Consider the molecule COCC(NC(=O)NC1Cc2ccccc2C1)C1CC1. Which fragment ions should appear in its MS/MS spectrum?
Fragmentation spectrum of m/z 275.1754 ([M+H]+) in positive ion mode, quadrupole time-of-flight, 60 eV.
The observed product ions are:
| m/z | rel. int. |
|---|---|
| 117.071 | 66 |
| 115.055 | 100 |
| 91.055 | 51 |
| 79.055 | 2 |
| 67.055 | 41 |
| 65.039 | 14 |
Ion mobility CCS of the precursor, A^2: 164.3
